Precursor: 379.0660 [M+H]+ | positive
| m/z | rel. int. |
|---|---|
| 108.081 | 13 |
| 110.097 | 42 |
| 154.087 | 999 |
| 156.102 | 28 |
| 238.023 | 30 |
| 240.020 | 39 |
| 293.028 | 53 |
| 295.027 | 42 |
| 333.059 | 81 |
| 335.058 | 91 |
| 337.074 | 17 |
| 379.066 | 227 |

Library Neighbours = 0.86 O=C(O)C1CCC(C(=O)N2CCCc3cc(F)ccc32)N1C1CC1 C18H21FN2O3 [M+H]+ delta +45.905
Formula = C17H19BrN2O3
Smiles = O=C(O)C1CCC(C(=O)N2CCc3ccc(Br)cc32)N1C1CC1
Instrument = Bruker timsTOF Pro 2
Collision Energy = 20 eV
Ccs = 182.3
